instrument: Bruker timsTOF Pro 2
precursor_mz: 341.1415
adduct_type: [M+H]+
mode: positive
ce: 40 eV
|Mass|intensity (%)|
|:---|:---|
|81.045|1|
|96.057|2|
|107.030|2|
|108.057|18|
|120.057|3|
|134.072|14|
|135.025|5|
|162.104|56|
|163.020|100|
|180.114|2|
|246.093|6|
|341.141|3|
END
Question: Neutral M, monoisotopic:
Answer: 340.1336
Question: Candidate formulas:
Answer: C18H17FN4O2 (+2.0 ppm), C11H22F2N6S2 (+7.9 ppm), C9H20F4N4O5 (-8.1 ppm); 63 CHNOPSFCl formulas within 10 ppm
Question: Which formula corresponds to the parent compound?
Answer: C18H17FN4O2
Question: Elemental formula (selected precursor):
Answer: C18H18FN4O2+
Question: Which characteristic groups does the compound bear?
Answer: amide; benzene ring; piperidine; furan; aryl fluoride
Question: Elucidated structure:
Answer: c1c(F)cc2ccoc2c1C(=O)NC1CCCN(c2cccnn2)C1
Question: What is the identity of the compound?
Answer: 5-fluoro-N-[1-(pyridazin-3-yl)piperidin-3-yl]-1-benzofuran-7-carboxamide
